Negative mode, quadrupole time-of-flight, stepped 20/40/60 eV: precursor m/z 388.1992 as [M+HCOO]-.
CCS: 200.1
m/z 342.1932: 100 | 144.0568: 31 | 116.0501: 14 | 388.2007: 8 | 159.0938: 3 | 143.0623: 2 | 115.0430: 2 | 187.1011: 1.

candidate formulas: C18H25N5O2 (+0.5 ppm), C18H33NOS2 (+1.9 ppm), C10H29N7O4S (+2.4 ppm), C12H27F2N5O4 (-6.2 ppm), C13H31FN3O4P (-7.6 ppm); 27 CHNOPSFCl formulas within 10 ppm
formula: C18H25N5O2
precursor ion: C19H26N5O4-
fragments: 342.1932 C18H24N5O2-; 159.0938 C10H11N2-; 144.0568 C8H6N3-; 116.0501 C8H6N-
neutral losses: CH2O2 (formic acid from the adduct) to 342.1932
smiles: COCC1(CNC(=O)NC(C)c2ccc(-n3ccnn3)cc2)CCC1
